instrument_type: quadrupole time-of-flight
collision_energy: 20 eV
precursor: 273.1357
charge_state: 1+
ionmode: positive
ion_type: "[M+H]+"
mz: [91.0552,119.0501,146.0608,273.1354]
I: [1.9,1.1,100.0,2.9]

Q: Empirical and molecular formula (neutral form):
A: C14H16N4O2
Q: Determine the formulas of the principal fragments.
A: 146.0608 C9H8NO+
Q: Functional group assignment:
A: methoxy; nitrile; benzene ring
Q: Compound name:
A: 2-methoxy-5-{[(5-propyl-1,3,4-oxadiazol-2-yl)amino]methyl}benzonitrile
Q: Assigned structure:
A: CCCc1nnc(NCc2ccc(OC)c(C#N)c2)o1
